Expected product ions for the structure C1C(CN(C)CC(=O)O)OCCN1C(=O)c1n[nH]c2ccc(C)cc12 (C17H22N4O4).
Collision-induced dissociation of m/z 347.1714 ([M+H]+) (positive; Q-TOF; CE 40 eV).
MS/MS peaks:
(74.0598 m/z, 0.06) "C3H8NO+" / (100.0760 m/z, 0.09) "C5H10NO+" / (102.0556 m/z, 0.12) "C4H8NO2+" / (104.0498 m/z, 0.03) / (123.0539 m/z, 0.03) "C6H7N2O+" / (128.0709 m/z, 0.17) "C6H10NO2+" / (131.0599 m/z, 0.02) "C8H7N2+" / (158.0719 m/z, 0.06) "C9H8N3+" / (159.0558 m/z, 1.00) "C9H7N2O+" / (189.1242 m/z, 0.10) "C8H17N2O3+" / (202.0979 m/z, 0.12) "C11H12N3O+"
